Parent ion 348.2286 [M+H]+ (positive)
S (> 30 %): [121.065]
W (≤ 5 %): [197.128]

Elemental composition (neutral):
C19H29N3O3
Rings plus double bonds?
7
Candidate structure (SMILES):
COc1ccc(CN(C)C(=O)NCCNC(=O)CC2CCCC2)cc1
MS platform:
Bruker timsTOF Pro 2
Which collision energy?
20 eV
CCS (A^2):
193.7
